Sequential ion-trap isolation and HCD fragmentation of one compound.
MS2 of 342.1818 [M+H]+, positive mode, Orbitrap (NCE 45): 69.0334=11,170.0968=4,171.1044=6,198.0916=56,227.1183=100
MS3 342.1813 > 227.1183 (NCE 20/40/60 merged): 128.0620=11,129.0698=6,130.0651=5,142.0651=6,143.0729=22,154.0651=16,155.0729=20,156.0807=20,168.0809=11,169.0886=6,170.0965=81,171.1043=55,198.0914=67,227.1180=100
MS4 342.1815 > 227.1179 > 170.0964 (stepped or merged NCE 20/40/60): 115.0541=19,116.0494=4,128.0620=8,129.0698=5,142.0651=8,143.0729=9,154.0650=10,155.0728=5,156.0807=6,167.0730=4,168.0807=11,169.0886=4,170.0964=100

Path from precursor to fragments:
C19H24N3O3+ -(C5H9NO2)-> C14H15N2O+ -(C2H3NO)-> C12H12N+
- Which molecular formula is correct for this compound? C19H23N3O3
- Molecular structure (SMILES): CCc1nc2ccccc2c(C(=O)NCC(=O)N2CCOCC2)c1C
